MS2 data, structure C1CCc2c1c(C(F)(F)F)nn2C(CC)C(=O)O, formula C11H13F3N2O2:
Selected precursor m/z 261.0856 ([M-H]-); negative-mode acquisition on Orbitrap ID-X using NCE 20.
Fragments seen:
68.9957 29
147.0926 16
157.0768 5
177.0830 29
189.0641 4
197.0891 100
217.0200 7
217.0951 3
261.0848 31
